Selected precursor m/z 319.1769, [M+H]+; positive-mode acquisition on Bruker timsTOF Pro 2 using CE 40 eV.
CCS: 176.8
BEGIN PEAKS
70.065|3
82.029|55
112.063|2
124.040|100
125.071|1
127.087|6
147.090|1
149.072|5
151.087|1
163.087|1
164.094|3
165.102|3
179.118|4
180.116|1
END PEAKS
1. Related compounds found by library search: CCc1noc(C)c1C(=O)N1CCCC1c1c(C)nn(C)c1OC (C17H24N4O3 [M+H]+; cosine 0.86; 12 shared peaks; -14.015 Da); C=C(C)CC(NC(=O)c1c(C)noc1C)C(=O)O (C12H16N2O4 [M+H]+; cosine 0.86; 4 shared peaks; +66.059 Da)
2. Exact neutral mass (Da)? 318.1692
3. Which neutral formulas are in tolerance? C16H22N4O3 (+1.4 ppm), C9H19FN10O2 (+6.2 ppm), C16H22F4N2 (-7.2 ppm), C12H18N10O (+9.8 ppm); 24 CHNOPSFCl formulas within 10 ppm
4. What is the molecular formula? C16H22N4O3
5. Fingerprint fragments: 70.065 = pyrrolinium (proline/pyrrolidine immonium)
6. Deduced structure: COc1c(C2CCCN2C(=O)c2c(C)noc2C)c(C)nn1C
